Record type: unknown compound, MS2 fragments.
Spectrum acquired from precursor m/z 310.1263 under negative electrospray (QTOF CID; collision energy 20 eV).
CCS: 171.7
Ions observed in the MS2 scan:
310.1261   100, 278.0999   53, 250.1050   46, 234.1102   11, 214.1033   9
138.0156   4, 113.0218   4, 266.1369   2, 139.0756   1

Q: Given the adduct [M-H]-, what is the neutral mass? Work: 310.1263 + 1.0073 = 311.1336 Da.
A 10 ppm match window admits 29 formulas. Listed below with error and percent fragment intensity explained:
C11H25N3O3S2 -0.5 ppm, 100%
C16H19F2NO3 +0.9 ppm, 100%
C11H17N7O4 -2.0 ppm, 100%
C10H21N3O8 +2.3 ppm, 100%
C11H22FN3O4S +6.7 ppm, 100%
Fragments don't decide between C16H19F2NO3 and C11H17N7O4 here. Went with C16H19F2NO3 (+0.9 ppm, RDBE 7).
Subformula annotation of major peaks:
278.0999 C15H14F2NO2-, loss of methanol (CH4O)
250.1050 C14H14F2NO-, loss of C2H4O2
234.1102 C14H14F2N-, loss of C2H4O3
214.1033 C14H13FN-, loss of C2H5FO3
138.0156 C7H2F2N-, loss of C9H16O3
113.0218 C6H3F2-, loss of C10H15NO3
Rough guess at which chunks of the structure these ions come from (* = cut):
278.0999 *C(=O)C1(NC(=O)c2ccc(F)c(F)c2)CCC(C)CC1
250.1050 *C1(NC(=O)c2ccc(F)c(F)c2)CCC(C)CC1
113.0218 *c1ccc(F)c(F)c1
Record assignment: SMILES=COC(=O)C1(NC(=O)c2ccc(F)c(F)c2)CCC(C)CC1; formula=C16H19F2NO3
